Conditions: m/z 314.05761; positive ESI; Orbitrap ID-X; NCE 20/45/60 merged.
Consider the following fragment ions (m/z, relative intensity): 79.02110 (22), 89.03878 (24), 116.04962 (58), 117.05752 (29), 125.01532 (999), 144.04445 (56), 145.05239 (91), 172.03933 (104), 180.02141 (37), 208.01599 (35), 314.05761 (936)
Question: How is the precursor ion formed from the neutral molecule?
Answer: [M+H]+
Question: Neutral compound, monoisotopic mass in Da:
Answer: 313.0506
Question: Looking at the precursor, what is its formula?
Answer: C17H13ClNO3+
Question: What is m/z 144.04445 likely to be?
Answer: C9H6NO+
Question: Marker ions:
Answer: 125.01532 = chlorobenzyl
Question: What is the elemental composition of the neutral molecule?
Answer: C17H12ClNO3
Question: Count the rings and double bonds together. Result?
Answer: 12
Question: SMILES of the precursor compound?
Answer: O=C(OCc1ccc(Cl)cc1)c1cc(=O)[nH]c2ccccc12
